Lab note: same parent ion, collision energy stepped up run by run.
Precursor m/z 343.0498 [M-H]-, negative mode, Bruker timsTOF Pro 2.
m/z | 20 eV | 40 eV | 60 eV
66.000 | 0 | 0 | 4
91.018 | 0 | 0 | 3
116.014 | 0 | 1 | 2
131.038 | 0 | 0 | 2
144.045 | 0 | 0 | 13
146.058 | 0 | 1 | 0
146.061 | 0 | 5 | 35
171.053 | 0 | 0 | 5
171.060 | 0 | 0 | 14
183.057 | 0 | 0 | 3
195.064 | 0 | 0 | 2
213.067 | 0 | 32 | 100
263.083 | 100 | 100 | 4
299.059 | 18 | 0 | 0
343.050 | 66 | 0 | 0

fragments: 299.059 C16H12ClN2O2-; 263.083 C16H11N2O2-; 146.061 C9H8NO-; 144.045 C9H6NO-
formula: C17H13ClN2O4
smiles: O=C1CCc2cc(C(=O)Nc3ccc(Cl)c(C(=O)O)c3)ccc2N1
